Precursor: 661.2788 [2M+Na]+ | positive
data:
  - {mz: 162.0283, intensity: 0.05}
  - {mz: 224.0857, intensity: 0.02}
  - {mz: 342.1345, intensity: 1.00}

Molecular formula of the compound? C15H18FN5O2. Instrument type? Bruker timsTOF Pro 2. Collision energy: 60 eV. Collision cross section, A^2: 251.8.
